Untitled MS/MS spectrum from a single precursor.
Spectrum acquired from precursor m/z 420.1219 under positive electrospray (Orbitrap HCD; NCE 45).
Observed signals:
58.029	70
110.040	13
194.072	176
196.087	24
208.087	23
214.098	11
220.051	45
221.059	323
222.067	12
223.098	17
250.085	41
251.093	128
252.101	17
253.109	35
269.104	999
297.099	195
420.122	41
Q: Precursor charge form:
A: [M+H]+
Q: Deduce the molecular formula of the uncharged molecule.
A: C22H18ClN5O2
Q: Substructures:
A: amide; benzene ring; imidazole; aryl chloride
Q: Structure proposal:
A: CNC(=O)c1ccc(-c2cnc3cnc(C(=O)N(C)c4ccc(Cl)cc4)cn23)cc1
